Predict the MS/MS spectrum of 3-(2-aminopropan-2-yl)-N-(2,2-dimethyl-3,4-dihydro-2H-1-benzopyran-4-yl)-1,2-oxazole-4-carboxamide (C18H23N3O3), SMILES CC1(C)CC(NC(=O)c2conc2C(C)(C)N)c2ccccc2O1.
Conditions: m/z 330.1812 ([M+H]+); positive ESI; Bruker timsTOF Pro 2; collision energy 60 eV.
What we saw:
Strong (above 30% of base peak): 91.0552 [C7H7+] 105.0709 [C8H9+] 107.0501 [C7H7O+] 119.0500 [C8H7O+] 132.0579 [C7H6N3+] 133.0655 [C9H9O+] 146.0734 [C8H8N3+] 161.0969 [C11H13O+]
Medium (5-30%): 77.0394 [C6H5+] 79.0553 [C6H7+] 96.0089 [C4H2NO2+] 103.0551 [C8H7+] 115.0553 [C9H7+] 121.0655 [C8H9O+] 127.0552 [C10H7+] 128.0628 [C10H8+] 131.0503 [C9H7O+] 133.1021 [C10H13+] 143.0860 [C11H11+] 145.0656 [C10H9O+]
CCS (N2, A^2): 186.6
